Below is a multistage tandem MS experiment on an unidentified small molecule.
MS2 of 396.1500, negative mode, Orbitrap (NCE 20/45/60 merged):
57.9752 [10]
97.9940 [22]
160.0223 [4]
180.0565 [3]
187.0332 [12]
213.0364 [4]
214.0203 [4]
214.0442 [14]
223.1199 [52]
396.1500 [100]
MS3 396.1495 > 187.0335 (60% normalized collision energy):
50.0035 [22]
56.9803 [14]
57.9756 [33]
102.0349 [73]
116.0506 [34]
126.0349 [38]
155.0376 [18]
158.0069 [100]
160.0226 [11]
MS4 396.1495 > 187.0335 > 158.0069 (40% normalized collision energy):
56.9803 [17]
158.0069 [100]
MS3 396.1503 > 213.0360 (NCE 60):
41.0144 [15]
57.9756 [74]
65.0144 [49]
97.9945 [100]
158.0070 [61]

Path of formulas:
C20H22N5O2S- -(C10H15N3O2)-> C10H7N2S- -(CH3N)-> C9H4NS-
What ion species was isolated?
[M-H]-
Chemical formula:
C20H23N5O2S
Structural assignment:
CN(C)C(=O)N1CCC(C(=O)Nc2ncc(Cc3ccc(C#N)cc3)s2)CC1
